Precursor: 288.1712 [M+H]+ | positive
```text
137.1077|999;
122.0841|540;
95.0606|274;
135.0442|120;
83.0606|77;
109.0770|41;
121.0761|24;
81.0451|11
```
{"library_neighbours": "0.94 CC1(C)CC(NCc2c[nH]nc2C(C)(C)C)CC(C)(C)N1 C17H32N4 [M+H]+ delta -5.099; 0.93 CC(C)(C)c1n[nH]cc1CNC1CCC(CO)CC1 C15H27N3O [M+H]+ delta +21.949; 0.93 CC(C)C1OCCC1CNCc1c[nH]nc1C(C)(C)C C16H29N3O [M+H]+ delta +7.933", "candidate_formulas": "C16H21N3O2 (+1.9 ppm), C13H25ClF3N (+4.0 ppm), C11H22ClN7 (+4.9 ppm), C13H25N3O2S (-9.8 ppm); 14 CHNOPSFCl formulas within 10 ppm", "formula": "C16H21N3O2", "smiles": "CC(C)(C)c1n[nH]cc1CNCc1cccc2c1OCO2", "instrument": "Bruker timsTOF Pro 2", "collision_energy": "40 eV", "ccs": "170.4"}
